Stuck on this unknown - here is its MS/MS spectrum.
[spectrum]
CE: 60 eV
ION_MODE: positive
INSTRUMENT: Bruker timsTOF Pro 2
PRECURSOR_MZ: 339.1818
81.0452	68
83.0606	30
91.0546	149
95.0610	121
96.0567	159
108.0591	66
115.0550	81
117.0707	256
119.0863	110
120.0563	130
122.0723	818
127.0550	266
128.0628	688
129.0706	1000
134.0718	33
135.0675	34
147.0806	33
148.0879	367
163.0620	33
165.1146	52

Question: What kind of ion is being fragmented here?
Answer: [M+H]+
Question: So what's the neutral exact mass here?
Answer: 338.1743
Question: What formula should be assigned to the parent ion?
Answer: C19H23N4O2+
Question: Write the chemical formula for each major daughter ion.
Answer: 148.0879 C8H10N3+, 129.0706 C10H9+, 128.0628 C10H8+, 127.0550 C10H7+, 122.0723 C6H8N3+
Question: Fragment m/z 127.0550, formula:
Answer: C10H7+
Question: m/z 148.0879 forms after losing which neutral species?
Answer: C11H13NO2
Question: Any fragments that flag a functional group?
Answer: 91.0546 = benzyl/tropylium
Question: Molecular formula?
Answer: C19H22N4O2
Question: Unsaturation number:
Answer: 11
Question: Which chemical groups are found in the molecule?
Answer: amide, alcohol, aniline nitrogen, benzene ring, piperazine
Question: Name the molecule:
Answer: 2-[4-(pyridazin-3-yl)piperazine-1-carbonyl]-1,2,3,4-tetrahydronaphthalen-2-ol
Question: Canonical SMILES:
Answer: C1CC(O)(C(=O)N2CCN(c3cccnn3)CC2)Cc2ccccc21
